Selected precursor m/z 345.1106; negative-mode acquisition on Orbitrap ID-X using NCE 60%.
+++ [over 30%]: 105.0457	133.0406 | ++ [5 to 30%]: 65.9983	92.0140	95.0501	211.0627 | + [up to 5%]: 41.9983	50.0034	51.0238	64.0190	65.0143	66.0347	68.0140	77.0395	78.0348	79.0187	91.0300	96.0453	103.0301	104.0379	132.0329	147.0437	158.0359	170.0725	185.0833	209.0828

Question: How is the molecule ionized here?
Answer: [M-H]-
Question: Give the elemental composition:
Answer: C18H14N6O2
Question: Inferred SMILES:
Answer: O=C(Nc1ccc(Nc2ncccn2)cc1)c1cn[nH]c1-c1ccco1
